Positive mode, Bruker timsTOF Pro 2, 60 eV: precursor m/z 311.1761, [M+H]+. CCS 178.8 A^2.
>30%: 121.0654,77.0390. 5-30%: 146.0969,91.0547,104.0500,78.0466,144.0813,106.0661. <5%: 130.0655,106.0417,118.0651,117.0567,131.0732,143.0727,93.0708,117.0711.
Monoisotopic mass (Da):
310.1681
Precursor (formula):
C19H23N2O2+
Annotated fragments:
146.0969 C10H12N+; 121.0654 C8H9O+; 104.0500 C7H6N+; 91.0547 C7H7+; 77.0390 C6H5+
How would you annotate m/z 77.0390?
C6H5+
From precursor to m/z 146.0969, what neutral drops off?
C9H11NO2
Diagnostic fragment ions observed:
121.0654 = methoxybenzyl, 91.0547 = benzyl/tropylium, 77.0390 = phenyl
Which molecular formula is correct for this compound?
C19H22N2O2
What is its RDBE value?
10
Functional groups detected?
amide, methoxy, aniline nitrogen, benzene ring, pyrrolidine
Can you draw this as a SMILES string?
C(C(=O)NC1CCN(c2ccccc2)C1)c1ccc(OC)cc1
